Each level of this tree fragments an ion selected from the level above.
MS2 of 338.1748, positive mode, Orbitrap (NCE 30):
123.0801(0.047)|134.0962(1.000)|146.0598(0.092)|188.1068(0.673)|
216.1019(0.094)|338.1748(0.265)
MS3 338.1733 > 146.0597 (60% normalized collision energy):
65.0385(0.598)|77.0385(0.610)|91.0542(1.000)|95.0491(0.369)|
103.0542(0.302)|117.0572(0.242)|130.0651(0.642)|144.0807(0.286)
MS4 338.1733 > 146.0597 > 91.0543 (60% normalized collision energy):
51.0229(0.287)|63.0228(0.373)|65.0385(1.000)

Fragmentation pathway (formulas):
C21H24NO3+ -(C12H16O2)-> C9H8NO+ -(C2HNO)-> C7H7+
What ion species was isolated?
[M+H]+
Formula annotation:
C21H23NO3
Structure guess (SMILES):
c1c(OC(=O)C2CC(=O)N(c3ccc(C)c(C)c3)C2)ccc(C)c1C
